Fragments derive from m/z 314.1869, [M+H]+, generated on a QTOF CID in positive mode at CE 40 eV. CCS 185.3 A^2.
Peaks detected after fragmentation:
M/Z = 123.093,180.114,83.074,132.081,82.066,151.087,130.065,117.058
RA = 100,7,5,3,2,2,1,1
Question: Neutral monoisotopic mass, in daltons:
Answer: 313.1790
Question: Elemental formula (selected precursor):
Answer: C18H24N3O2+
Question: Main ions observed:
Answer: 180.114 C9H14N3O+; 132.081 C9H10N+; 123.093 C7H11N2+; 83.074 C5H9N+
Question: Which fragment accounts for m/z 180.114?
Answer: C9H14N3O+
Question: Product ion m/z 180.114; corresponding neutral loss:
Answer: C9H10O
Question: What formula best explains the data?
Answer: C18H23N3O2
Question: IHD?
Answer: 9
Question: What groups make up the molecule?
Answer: amide, methoxy, benzene ring, pyrazole
Question: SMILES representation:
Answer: C1N(C(=O)C(C)c2c(C)n[nH]c2C)CC1(OC)c1ccccc1
Question: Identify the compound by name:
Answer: 2-(3,5-dimethyl-1H-pyrazol-4-yl)-1-(3-methoxy-3-phenylazetidin-1-yl)propan-1-one
